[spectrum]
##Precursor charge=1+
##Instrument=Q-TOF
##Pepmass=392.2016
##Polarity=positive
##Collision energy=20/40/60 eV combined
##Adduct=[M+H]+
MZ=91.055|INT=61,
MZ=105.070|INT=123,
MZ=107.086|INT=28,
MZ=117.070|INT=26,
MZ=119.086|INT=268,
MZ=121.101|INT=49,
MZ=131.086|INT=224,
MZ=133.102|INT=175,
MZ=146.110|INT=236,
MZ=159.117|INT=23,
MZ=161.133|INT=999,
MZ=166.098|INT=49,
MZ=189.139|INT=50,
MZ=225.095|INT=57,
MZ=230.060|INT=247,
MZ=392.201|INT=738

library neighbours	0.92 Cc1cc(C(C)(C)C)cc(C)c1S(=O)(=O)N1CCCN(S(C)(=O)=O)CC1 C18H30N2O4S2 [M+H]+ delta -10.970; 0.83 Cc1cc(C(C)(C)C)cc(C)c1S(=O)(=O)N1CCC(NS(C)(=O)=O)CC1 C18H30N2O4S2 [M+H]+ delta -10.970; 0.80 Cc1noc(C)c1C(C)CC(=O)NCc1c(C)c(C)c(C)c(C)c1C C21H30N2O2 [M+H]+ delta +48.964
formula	C20H29N3O3S
precursor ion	C20H30N3O3S+
groups	sulfonamide, benzene ring, piperidine
smiles	Cc1noc(C2CCCN(S(=O)(=O)c3c(C)cc(C(C)(C)C)cc3C)C2)n1
